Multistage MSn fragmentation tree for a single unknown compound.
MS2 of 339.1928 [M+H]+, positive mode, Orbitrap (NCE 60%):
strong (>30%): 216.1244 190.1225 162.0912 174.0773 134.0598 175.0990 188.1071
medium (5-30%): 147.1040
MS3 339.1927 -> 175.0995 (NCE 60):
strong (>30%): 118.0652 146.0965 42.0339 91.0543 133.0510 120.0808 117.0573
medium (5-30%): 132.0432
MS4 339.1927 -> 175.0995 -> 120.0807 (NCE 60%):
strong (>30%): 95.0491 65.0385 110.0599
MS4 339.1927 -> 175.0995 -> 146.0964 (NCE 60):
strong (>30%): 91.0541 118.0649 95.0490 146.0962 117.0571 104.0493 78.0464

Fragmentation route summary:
C18H23N6O+ -(C7H10N5)-> C11H13NO+ -(C3H3O)-> C8H10N+
C18H23N6O+ -(C7H10N5)-> C11H13NO+ -(CHO)-> C10H12N+
{"formula": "C18H22N6O", "smiles": "COc1cccc(N2CCCC(Nc3ncnc4c3cnn4C)C2)c1", "name": "1-(3-methoxyphenyl)-N-{1-methyl-1H-pyrazolo[3,4-d]pyrimidin-4-yl}piperidin-3-amine"}
